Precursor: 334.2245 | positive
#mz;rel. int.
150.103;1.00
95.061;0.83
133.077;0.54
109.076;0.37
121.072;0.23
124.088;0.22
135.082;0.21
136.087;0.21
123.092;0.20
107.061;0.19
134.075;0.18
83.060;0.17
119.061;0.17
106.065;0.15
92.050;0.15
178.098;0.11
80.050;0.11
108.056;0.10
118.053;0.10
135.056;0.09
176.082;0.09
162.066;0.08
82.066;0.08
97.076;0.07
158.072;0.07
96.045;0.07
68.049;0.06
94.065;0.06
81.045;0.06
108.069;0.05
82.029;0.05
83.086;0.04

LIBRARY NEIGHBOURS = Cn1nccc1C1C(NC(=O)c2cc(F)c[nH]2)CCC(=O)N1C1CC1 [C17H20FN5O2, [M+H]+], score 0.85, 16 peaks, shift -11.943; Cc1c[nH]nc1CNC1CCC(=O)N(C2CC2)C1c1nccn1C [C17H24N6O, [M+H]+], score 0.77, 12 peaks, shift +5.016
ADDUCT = [M+H]+
NEUTRAL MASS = 333.2165
FORMULA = C17H27N5O2
PRECURSOR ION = C17H28N5O2+
SMILES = CN1C(=O)CCC(NC(=O)NC2CCCCC2)C1c1ccnn1C
INSTRUMENT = Bruker timsTOF Pro 2
COLLISION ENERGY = 60 eV
CCS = 188.2
